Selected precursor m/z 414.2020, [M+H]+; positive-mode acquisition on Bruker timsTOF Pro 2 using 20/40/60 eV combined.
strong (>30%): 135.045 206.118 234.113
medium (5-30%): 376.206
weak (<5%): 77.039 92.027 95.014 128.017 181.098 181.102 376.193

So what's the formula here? C22H27N3O5
Canonical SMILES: COc1ccccc1C(=O)NC(C(=O)N1CCN(C(=O)c2ccco2)CC1)C(C)C
